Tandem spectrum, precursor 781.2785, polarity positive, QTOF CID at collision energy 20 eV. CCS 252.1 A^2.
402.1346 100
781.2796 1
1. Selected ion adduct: [2M+Na]+
2. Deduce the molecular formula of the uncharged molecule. C20H18FN5O2
